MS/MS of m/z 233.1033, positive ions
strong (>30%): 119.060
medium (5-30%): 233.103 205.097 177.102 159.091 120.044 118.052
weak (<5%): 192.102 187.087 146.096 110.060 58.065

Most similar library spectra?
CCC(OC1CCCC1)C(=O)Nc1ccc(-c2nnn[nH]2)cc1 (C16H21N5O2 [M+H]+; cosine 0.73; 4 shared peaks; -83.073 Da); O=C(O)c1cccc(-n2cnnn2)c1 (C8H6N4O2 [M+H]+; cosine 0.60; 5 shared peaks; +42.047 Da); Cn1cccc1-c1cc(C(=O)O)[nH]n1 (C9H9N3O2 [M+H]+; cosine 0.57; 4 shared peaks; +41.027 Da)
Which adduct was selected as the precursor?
[M+H]+
Neutral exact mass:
232.0960
Based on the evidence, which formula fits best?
C11H12N4O2
IHD?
8
Inferred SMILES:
CC(C)(C(=O)O)n1cc(-c2ccccn2)nn1
Instrument:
Orbitrap ID-X
Collision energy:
NCE 20%
